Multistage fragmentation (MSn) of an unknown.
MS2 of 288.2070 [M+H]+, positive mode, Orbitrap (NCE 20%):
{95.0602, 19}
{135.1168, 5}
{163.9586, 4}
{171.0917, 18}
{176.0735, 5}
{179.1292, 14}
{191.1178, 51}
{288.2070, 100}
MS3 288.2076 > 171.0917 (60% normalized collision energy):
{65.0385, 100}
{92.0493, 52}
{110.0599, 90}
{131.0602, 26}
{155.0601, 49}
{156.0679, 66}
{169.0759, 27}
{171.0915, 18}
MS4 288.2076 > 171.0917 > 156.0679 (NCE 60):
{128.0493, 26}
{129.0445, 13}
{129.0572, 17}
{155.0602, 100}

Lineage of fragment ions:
C17H26N3O+ -(C6H15NO)-> C11H11N2+ -(CH3)-> C10H8N2+
- What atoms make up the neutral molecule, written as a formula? C17H25N3O
- Canonical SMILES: C1C(O)CN2c3ncccc3CN(CC3CCCC3)CC12
- What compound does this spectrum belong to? (4R,6S)-8-(cyclopentylmethyl)-2,8,14-triazatricyclo[8.4.0.0,2,6]tetradeca-1(14),10,12-trien-4-ol
